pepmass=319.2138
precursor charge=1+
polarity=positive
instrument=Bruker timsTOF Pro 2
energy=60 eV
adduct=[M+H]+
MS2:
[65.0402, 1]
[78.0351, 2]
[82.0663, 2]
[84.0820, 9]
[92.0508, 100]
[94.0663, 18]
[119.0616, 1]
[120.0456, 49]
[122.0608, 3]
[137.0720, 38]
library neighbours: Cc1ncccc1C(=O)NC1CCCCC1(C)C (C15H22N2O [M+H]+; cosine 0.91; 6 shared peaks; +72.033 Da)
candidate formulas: C16H31ClN2O2 (-2.8 ppm), C17H26N4O2 (+3.0 ppm), C12H27ClN8 (+5.7 ppm), C10H23FN10O (+7.8 ppm), C14H27F5N2 (-9.2 ppm); 14 CHNOPSFCl formulas within 10 ppm
formula: C17H26N4O2
smiles: Cc1cncc(C(=O)NC2CCN(C(=O)NC(C)(C)C)CC2)c1
